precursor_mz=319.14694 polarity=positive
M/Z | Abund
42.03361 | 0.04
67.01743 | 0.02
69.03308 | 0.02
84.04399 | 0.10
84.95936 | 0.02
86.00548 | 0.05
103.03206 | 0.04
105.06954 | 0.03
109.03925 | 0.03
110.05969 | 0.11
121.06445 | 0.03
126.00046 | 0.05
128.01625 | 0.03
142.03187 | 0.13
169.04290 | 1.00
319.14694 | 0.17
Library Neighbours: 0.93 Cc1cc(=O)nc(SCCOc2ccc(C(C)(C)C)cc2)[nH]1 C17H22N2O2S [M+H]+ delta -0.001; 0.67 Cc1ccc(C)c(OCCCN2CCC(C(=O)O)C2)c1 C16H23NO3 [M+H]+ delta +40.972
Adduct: [M+H]+
Formula: C17H22N2O2S
Precursor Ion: C17H23N2O2S+
Smiles: C(COc1cc(C)ccc1C(C)C)Sc1nc(=O)cc(C)[nH]1
Instrument: Orbitrap ID-X
Collision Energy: merged NCE 20/30/60
